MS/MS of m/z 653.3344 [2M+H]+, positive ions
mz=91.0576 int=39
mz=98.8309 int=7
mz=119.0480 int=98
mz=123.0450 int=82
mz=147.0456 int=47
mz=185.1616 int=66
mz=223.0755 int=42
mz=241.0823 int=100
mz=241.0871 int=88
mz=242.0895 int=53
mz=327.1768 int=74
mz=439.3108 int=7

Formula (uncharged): C19H22N2O3. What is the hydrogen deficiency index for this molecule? 10. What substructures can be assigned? amide; primary amine; benzene ring; pyrrolidine. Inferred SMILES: NC1CCN(C(=O)c2ccccc2OCCOc2ccccc2)C1. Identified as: 1-[2-(2-phenoxyethoxy)benzoyl]pyrrolidin-3-amine. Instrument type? Bruker timsTOF Pro 2. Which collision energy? 60 eV. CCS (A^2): 245.1.
